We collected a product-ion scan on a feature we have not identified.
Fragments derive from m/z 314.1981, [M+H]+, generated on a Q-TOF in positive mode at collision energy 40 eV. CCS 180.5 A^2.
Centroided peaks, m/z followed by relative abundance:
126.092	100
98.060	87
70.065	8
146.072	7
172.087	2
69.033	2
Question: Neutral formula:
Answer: C17H23N5O
Question: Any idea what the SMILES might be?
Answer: N#Cc1ccnc(N2CCN(CCCN3CCCC3=O)CC2)c1
